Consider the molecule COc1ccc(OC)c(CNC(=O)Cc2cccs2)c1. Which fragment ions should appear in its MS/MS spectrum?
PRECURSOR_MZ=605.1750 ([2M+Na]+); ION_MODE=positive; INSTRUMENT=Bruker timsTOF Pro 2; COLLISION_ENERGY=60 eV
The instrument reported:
314.083(1000) C15H17NNaO3S+
185.059(29)
152.014(27)
151.079(20)
CCS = 237.5
